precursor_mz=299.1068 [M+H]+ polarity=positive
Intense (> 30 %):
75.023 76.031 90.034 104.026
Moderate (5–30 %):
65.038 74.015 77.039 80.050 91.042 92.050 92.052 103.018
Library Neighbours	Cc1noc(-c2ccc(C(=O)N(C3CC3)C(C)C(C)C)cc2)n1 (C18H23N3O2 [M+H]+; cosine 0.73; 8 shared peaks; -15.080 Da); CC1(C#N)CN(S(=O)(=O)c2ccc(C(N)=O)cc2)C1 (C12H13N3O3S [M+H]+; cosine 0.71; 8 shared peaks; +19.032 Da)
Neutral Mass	298.0987
Candidate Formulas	C13H18N2O4S (+2.7 ppm), C9H17F2N4O3P (-3.7 ppm), C10H17ClF2N4O2 (-4.3 ppm), C16H14F4O (+4.8 ppm), C10H16F2N2O6 (+6.3 ppm); 42 CHNOPSFCl formulas within 10 ppm
Formula	C13H18N2O4S
Fragments	104.026 C7H4O+, 91.042 C6H5N+, 90.034 C6H4N+, 76.031 C6H4+, 75.023 C6H3+
Smiles	CONC(=O)c1cccc(S(=O)(=O)NC2CCCC2)c1
Instrument	Bruker timsTOF Pro 2
Collision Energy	60 eV
Ccs	176.0
